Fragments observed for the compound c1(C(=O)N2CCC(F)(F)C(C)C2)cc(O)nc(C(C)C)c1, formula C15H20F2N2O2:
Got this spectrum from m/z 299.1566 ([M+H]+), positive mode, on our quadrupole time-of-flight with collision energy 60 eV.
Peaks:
>30%: [137.084 [C8H11NO+] / 122.060 [C7H8NO+] / 91.054 / 77.039 / 283.125 [C14H17F2N2O2+] / 79.054 [C6H7+] / 94.065 [C6H8N+]]
5-30%: [193.097 [C10H13N2O2+] / 150.056 [C8H8NO2+] / 104.049 [C7H6N+] / 134.078 [C6H10F2N+] / 80.049 [C5H6N+] / 177.067 [C9H9N2O2+] / 93.070 / 118.065 [C8H8N+] / 120.081 [C8H10N+] / 119.049 [C8H7O+] / 99.061 [C6H8F+] / 108.044 / 95.037]
Ion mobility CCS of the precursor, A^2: 174.9
